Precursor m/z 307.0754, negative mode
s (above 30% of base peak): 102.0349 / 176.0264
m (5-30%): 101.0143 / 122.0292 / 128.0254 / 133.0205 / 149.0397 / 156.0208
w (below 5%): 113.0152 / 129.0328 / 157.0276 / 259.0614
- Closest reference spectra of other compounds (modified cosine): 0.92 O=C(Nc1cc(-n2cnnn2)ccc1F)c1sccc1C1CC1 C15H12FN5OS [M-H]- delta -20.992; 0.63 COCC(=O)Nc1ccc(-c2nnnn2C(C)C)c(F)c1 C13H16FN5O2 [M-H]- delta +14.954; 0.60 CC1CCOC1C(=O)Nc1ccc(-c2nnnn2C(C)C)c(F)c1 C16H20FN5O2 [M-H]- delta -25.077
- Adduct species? [M-H]-
- If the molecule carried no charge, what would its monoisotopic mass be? 308.0822
- Composition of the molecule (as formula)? C15H9FN6O
- Precursor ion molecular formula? C15H8FN6O-
- Note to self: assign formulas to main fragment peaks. 128.0254 C7H2N3-; 102.0349 C7H4N-
- Compound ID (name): 4-cyano-N-[2-fluoro-5-(1H-1,2,3,4-tetrazol-1-yl)phenyl]benzamide
- SMILES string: C(=O)(Nc1cc(-n2cnnn2)ccc1F)c1ccc(C#N)cc1
- MS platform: Bruker timsTOF Pro 2
- CE: 40 eV
- CCS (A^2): 169.1
